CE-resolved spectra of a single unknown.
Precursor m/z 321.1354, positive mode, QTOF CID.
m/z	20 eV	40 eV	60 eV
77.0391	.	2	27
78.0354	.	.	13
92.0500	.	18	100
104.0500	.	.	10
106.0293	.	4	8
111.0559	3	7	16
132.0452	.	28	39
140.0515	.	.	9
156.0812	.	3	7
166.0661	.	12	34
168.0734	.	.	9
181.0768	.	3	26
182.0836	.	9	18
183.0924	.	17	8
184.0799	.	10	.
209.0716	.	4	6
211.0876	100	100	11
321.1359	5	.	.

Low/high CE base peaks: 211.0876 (C13H11N2O+) / 92.0500 (C6H6N+).
Give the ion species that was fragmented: [M+H]+
Determine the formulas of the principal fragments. 211.0876 C13H11N2O+, 183.0924 C12H11N2+, 182.0836 C12H10N2+, 181.0768 C12H9N2+, 166.0661 C12H8N+, 132.0452 C8H6NO+, 111.0559 C5H7N2O+, 92.0500 C6H6N+
Which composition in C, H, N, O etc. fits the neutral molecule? C18H16N4O2
2D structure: c1(NCc2cccnc2)ccccc1C(=O)Nc1ncccc1O
